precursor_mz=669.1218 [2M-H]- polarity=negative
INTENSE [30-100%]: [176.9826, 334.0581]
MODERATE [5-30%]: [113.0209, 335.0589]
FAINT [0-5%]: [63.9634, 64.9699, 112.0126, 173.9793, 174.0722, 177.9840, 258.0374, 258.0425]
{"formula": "C13H15F2NO5S", "fragments": "176.9826 C6H3F2O2S-, 113.0209 C6H3F2-", "name": "1-(2,3-difluorobenzenesulfonyl)-2-(methoxymethyl)pyrrolidine-2-carboxylic acid", "smiles": "COCC1(C(=O)O)CCCN1S(=O)(=O)c1cccc(F)c1F", "instrument": "Bruker timsTOF Pro 2", "collision_energy": "stepped 20/40/60 eV", "ccs": "229.4"}
